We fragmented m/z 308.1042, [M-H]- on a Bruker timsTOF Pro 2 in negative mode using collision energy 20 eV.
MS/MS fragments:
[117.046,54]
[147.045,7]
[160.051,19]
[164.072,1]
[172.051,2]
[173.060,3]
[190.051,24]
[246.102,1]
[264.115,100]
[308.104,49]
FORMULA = C17H15N3O3
GROUPS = carboxylic acid; amide; benzene ring; pyrazole
SMILES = O=C(NC(Cc1ccccc1)C(=O)O)c1n[nH]c2ccccc12
